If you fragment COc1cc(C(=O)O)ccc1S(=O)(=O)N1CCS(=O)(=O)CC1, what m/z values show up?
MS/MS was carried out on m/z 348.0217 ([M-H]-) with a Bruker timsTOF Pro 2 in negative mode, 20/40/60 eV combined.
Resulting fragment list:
78.9868	154 [CH3O2S-]
134.0281	47 [C4H8NO2S-]
170.0041	54 [C7H6O3S-]
197.9902	472 [C4H8NO4S2-]
289.0098	59 [C10H11NO5S2-]
304.0328	1000 [C11H14NO5S2-]
348.0227	301 [C12H14NO7S2-]
